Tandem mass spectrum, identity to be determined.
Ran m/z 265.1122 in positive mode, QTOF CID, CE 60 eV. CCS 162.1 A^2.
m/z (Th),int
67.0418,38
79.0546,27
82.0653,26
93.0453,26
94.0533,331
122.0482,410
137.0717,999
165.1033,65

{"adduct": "[M+H]+", "formula": "C12H16N4OS", "smiles": "CCn1nc(C(C)C)cc1C(=O)Nc1nccs1", "name": "1-ethyl-3-(propan-2-yl)-N-(1,3-thiazol-2-yl)-1H-pyrazole-5-carboxamide"}
